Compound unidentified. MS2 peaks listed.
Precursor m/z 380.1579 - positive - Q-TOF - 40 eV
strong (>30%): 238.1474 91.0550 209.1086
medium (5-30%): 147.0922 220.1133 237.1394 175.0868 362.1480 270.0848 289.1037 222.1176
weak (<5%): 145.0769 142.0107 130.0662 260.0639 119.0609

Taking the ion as [M+H]+, the neutral mass is 380.1579 - 1.0073 = 379.1506 Da.
At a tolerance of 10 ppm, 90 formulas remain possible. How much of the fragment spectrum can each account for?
C17H17N9O2 +0.3 ppm, 100%
C19H20F3N3O2 -0.4 ppm, 100%
C22H19F2N3O +2.7 ppm, 100%
Fragment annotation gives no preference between C22H19F2N3O and C17H17N9O2; C22H19F2N3O is the formula (+2.7 ppm, RDBE 14).
Interpretation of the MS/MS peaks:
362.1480 C22H18F2N3+, loss of water (H2O)
270.0848 C15H10F2N3+, loss of C7H10O
175.0868 C10H11N2O+, loss of C12H9F2N
147.0922 C9H11N2+, loss of C13H9F2NO
142.0107 C6H2F2NO+, loss of C16H18N2
Formula C22H19F2N3O - structure O=C(c1ncc(F)cc1F)N1CCCN(Cc2ccccc2)c2ccccc21.
